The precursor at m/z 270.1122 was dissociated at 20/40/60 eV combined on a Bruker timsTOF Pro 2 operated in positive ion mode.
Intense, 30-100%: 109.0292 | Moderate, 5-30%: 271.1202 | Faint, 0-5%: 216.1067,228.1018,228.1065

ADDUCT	[M+H-CH3OH]+
FORMULA	C17H19NO4
FRAGMENTS	109.0292 C6H5O2+
RDBE	9
SMILES	C(=O)(c1coc(C)c1)N(CCC(=O)OC)c1ccccc1C
